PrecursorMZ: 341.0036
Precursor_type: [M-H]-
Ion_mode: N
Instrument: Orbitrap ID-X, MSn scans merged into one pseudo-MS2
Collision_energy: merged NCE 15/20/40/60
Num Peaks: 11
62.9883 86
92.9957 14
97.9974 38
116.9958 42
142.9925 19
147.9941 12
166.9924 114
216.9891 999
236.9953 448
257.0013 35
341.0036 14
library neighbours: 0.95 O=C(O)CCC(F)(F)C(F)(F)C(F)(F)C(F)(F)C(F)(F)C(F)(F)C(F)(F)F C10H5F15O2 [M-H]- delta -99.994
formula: C8H5F11O2
fragments: 257.0013 C7H2F9-
name: 2H,2H,3H,3H-Perfluorooctanoic acid
smiles: O=C(O)CCC(F)(F)C(F)(F)C(F)(F)C(F)(F)C(F)(F)F
